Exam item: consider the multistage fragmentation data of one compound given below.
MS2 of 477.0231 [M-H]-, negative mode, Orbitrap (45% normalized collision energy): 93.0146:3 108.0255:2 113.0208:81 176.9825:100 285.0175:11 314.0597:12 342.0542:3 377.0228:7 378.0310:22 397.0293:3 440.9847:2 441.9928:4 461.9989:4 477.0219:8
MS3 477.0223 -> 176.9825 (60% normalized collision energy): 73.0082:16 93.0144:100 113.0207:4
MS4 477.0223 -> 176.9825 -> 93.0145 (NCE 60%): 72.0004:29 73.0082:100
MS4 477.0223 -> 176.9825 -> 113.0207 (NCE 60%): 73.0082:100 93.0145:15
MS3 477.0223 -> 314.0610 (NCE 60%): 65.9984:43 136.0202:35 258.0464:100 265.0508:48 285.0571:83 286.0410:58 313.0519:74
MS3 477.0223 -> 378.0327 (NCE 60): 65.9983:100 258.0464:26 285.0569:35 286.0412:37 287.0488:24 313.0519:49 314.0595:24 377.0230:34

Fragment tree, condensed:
C20H12ClF2N4O4S- -(C14H9ClN4O2)-> C6H3F2O2S- -(FHO2S)-> C6H2F-
C20H12ClF2N4O4S- -(C14H9ClN4O2)-> C6H3F2O2S- -(O2S)-> C6H3F2-
- what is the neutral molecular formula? C20H13ClF2N4O4S
- Structure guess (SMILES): COc1ncc(-c2ccc3ncc(Cl)c(=O)n3c2)cc1NS(=O)(=O)c1ccc(F)cc1F
- Compound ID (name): PI3K/mTOR Inhibitor-2
